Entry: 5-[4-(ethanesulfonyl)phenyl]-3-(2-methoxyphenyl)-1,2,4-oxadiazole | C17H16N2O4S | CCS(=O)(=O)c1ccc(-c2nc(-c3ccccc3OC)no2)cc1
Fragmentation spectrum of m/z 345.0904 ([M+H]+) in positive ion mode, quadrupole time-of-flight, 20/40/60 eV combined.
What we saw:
92.0262|3
93.0340|14
104.0261|4
121.0292|63
168.9959|3
197.0273|100
CCS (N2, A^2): 182.9
